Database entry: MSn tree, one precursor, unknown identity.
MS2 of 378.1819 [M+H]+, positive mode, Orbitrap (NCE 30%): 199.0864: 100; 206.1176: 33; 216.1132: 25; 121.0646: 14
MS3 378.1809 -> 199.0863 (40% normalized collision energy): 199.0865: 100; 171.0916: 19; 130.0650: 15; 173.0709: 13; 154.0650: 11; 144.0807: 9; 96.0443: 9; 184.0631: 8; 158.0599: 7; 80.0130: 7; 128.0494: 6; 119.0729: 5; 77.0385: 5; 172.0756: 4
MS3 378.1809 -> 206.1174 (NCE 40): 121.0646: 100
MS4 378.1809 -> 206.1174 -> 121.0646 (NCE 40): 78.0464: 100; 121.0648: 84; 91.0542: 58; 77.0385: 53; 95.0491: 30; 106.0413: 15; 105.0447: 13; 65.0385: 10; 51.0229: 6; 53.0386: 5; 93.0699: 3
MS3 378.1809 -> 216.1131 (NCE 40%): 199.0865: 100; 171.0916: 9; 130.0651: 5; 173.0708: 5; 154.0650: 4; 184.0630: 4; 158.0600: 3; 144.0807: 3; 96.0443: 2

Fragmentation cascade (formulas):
C22H24N3O3+ -(C10H13NO2)-> C12H11N2O+
C22H24N3O3+ -(C10H8N2O)-> C12H16NO2+ -(C4H7NO)-> C8H9O+
C22H24N3O3+ -(C10H10O2)-> C12H14N3O+
Question: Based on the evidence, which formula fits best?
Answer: C22H23N3O3
Question: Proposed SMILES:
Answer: COc1ccc(CCC(=O)NCCn2nc(-c3ccccc3)ccc2=O)cc1
